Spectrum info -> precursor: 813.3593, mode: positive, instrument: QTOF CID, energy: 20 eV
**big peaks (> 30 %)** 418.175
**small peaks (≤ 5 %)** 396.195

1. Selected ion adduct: [2M+Na]+
2. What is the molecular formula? C22H25N3O4
